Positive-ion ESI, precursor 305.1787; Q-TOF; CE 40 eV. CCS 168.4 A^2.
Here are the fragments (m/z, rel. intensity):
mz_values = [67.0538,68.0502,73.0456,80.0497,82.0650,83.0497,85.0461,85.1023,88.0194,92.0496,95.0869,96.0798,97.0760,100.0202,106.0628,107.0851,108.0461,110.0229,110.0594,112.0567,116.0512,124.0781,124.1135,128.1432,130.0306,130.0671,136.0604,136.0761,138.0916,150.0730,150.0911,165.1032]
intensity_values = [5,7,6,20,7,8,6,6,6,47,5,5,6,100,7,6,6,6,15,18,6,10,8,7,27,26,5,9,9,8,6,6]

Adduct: [M+H]+
Formula: C13H22F2N4O2
Smiles: CCC(CC)CN(CC)C(=O)c1cn(C(F)(F)CO)nn1
